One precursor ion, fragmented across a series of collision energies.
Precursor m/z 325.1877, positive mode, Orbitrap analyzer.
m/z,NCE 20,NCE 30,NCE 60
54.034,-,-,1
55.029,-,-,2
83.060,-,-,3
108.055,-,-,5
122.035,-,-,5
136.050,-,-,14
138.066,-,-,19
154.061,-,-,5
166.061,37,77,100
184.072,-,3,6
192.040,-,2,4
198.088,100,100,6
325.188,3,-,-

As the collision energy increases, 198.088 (C8H12N3O3+) gives way to 166.061 (C7H8N3O2+) as the dominant ion.
1. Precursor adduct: [M+H]+
2. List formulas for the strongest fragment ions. 198.088 C8H12N3O3+, 166.061 C7H8N3O2+, 138.066 C6H8N3O+, 136.050 C6H6N3O+
3. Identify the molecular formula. C15H24N4O4
4. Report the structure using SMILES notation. COC(=O)c1c(NC(=O)NCCCC(C)C)nc2n1CCOC2
